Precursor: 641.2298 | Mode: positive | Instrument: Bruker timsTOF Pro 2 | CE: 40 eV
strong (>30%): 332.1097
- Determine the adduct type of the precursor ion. [2M+Na]+
- Which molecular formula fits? C16H20FNO2S
